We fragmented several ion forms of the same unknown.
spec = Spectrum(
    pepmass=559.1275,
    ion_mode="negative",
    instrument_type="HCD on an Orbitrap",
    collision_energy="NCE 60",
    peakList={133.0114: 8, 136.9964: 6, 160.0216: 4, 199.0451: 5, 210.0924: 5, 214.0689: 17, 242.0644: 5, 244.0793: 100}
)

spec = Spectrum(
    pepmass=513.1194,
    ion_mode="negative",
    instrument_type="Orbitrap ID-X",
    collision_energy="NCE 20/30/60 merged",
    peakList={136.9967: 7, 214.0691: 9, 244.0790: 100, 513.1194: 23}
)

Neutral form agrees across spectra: 514.1293 from 559.1275 as [M+HCOO]-; 514.1267 from 513.1194 as [M-H]-.
Formula	C25H21F3N4O3S
Fragments	from the [M+HCOO]- precursor, 242.0644 C14H12NOS-; 136.9964 C3F3N2O-
Class	Azoles / Oxadiazoles
Smiles	O=C(NCC1(c2nc(-c3ccccc3)cs2)CCOCC1)c1cccc(-c2noc(C(F)(F)F)n2)c1
